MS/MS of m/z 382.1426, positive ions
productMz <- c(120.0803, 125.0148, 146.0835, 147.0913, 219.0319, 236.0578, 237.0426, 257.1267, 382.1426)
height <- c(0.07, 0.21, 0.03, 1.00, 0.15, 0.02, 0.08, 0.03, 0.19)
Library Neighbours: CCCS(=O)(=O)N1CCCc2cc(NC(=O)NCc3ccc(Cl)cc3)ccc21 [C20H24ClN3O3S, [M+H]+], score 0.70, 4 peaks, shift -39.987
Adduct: [M+H]+
Formula: C20H20ClN5O
Smiles: CN(C)c1ccc(C=NNC(=O)c2ccn(Cc3ccc(Cl)cc3)n2)cc1
Instrument: Orbitrap ID-X
Collision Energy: NCE 30
